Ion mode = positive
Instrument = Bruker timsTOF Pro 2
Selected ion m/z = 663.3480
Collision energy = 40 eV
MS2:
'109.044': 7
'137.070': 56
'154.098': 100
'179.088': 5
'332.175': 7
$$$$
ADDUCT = [2M+H]+
FORMULA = C18H22FN3O2
SMILES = CC(C)c1cc(C(=O)NC2(c3cccc(F)c3)CCOCC2)n[nH]1
